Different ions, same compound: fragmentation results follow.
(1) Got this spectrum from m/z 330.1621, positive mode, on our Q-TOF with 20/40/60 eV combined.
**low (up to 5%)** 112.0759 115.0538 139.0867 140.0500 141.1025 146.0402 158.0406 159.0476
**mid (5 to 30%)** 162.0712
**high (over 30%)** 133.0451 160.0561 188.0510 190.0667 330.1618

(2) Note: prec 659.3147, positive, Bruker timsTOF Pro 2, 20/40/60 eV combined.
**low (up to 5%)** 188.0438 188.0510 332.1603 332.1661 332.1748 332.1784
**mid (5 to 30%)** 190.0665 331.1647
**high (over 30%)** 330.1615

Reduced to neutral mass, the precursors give 329.1548 from 330.1621 as [M+H]+, 329.1537 from 659.3147 as [2M+H]+.
Formula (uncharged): C18H20FN3O2. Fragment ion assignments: from the [2M+H]+ precursor, 330.1615 C18H21FN3O2+; 190.0665 C11H9FNO+; 188.0510 C11H7FNO+. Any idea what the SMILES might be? Cc1nc2cc(F)ccc2cc1C(=O)N1CC2OCCN(C)C2C1.
